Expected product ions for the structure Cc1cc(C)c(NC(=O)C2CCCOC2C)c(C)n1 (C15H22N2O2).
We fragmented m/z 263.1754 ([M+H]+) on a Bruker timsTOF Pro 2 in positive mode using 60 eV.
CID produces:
large [>30%]: m/z 94.0661 [C6H8N+] 110.0973 [C7H12N+] 122.0849 [C7H10N2+] 135.0926 [C8H11N2+] 136.0999 [C8H12N2+] 137.1081 [C8H13N2+] 163.0873 [C9H11N2O+]
medium [5-30%]: m/z 95.0733 [C6H9N+]
Collision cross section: 162.1
